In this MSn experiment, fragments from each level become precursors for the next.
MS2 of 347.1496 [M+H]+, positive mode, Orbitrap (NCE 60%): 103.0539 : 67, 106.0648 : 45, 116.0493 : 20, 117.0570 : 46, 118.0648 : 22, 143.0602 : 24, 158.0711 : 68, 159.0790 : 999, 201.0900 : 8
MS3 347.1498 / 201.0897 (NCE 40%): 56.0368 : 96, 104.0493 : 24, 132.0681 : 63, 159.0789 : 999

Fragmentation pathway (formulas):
C20H19N4O2+, minus C9H8NO gives C11H11N3O+
FORMULA: C20H18N4O2
SMILES: CC(=O)N1c2nc(-c3ccccc3)cn2N(C(C)=O)C1c1ccccc1
